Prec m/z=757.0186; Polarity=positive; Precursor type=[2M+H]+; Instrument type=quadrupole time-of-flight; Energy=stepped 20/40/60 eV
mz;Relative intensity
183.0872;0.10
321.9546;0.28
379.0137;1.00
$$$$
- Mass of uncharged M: 378.0049
- what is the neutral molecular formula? C13H16BrFN2O3S
- Write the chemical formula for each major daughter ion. 321.9546 C10H10BrFNO3S+
- Degrees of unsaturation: 6
- Resolved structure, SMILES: CC1CN(C(=O)c2cc(Br)cc(S(C)(=O)=O)c2F)CCN1
